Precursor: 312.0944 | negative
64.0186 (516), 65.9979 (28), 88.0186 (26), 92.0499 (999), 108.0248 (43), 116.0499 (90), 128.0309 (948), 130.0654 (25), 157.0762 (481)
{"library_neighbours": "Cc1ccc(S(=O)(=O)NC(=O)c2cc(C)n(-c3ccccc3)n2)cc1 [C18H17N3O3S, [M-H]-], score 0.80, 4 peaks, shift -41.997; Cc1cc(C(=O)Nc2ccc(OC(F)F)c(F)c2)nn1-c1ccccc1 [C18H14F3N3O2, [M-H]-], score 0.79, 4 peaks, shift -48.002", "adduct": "[M-H]-", "neutral_mass": "313.1027", "candidate_formulas": "C20H12FN3 (+0.5 ppm), C17H13F2N3O (-3.2 ppm), C11H18ClF2N3O3 (+3.8 ppm), C9H15ClF3N7 (-4.1 ppm); 22 CHNOPSFCl formulas within 5 ppm", "formula": "C17H13F2N3O", "fragments": "128.0309 C6H4F2N-, 92.0499 C6H6N-, 64.0186 C4H2N-", "smiles": "Cc1c(C(=O)Nc2cc(F)cc(F)c2)cnn1-c1ccccc1", "instrument": "Orbitrap ID-X", "collision_energy": "60% (normalized)"}
